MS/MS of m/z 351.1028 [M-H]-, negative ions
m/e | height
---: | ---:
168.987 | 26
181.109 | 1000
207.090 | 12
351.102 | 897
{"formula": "C16H18ClFN4O2", "fragments": "181.109 C8H13N4O-", "rdbe": "9", "smiles": "Cc1nnc(C2OCCC2CNC(=O)Cc2ccc(F)cc2Cl)[nH]1", "instrument": "Bruker timsTOF Pro 2", "collision_energy": "20 eV", "ccs": "189.7"}
